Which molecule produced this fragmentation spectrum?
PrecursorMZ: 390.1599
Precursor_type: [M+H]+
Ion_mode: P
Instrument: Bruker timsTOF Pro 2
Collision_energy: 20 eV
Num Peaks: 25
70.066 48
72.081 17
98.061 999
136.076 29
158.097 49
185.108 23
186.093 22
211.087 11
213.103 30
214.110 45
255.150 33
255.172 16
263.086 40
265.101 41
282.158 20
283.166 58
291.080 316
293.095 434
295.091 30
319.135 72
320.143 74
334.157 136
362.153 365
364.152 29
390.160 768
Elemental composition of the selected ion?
C18H24N5O3S+
What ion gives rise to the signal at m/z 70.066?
C4H8N+
Lost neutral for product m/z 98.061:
C13H16N4O2S
Diagnostic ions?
70.066 = pyrrolinium (proline/pyrrolidine immonium)
Elemental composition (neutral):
C18H23N5O3S
Rings/DBs:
10
Structure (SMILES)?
Cc1c(C(=O)N2CCCC2)nnn1-c1cccc2c1CCN(S(C)(=O)=O)C2
